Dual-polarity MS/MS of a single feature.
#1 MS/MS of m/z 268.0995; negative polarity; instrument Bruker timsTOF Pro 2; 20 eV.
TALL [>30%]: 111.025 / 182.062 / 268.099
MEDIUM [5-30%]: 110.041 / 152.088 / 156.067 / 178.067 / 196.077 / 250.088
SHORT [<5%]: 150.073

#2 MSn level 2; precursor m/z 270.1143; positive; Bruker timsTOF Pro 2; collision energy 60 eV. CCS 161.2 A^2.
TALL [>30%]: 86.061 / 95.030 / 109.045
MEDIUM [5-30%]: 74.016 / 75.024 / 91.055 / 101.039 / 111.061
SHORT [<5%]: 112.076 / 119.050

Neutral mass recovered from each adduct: 269.1068 from 268.0995 as [M-H]-; 269.1070 from 270.1143 as [M+H]+.
1. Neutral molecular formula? C13H16FNO4
2. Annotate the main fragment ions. from the [M-H]- precursor, 196.077 C10H11FNO2-, 182.062 C9H9FNO2-, 178.067 C10H9FNO-, 152.088 C9H11FN-, 111.025 C6H4FO-
3. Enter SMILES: N(CCCC(=O)O)C(=O)C(C)Oc1ccc(F)cc1
4. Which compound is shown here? 4-[2-(4-fluorophenoxy)propanamido]butanoic acid
